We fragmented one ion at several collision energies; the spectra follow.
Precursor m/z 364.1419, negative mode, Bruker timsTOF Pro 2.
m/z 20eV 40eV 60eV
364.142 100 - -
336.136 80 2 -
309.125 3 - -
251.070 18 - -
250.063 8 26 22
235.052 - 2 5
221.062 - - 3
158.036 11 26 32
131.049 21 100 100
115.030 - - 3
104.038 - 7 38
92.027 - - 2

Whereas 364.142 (C19H18N5O3-) is the most intense fragment under gentle conditions, 131.049 (C9H7O-) prevails under harsh ones.
Ion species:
[M-H]-
Which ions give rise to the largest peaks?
251.070 C16H11O3-, 131.049 C9H7O-
Deduce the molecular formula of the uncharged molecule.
C19H19N5O3
In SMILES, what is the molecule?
O=C(Nc1cccc(-n2cnnn2)c1)c1ccc(OCC2CCCO2)cc1
